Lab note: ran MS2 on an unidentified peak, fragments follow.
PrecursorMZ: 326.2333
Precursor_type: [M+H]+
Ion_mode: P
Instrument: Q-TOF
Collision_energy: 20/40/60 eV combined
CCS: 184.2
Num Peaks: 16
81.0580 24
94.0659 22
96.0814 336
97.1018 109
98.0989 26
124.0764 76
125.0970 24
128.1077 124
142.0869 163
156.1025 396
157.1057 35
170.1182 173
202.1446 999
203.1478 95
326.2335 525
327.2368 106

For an [M+H]+ ion, the uncharged species has mass 326.2333 - 1.0073 = 325.2260 Da.
Even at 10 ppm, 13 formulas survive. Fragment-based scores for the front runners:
C18H31NO4 +2.2 ppm, 90%
C12H32N5O3P +5.4 ppm, 46%
C16H28FN5O -5.4 ppm, 26%
C11H28FN7O3 +6.9 ppm, 46%
C18H31NO4 explains the most fragment signal, so it is taken as the formula (+2.2 ppm, 4 rings plus double bonds).
Major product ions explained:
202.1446 C10H20NO3+, loss of C8H12O
170.1182 C9H16NO2+, loss of C9H16O2
156.1025 C8H14NO2+, loss of C10H18O2
142.0869 C7H12NO2+, loss of C11H20O2
96.0814 C6H10N+, loss of C12H22O4
Possible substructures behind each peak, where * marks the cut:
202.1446 *N1CCC(COC)(C(=O)OCC)CC1
Final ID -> CCOC(=O)C1(COC)CCN(C(=O)CC2CCCCC2)CC1 | C18H31NO4
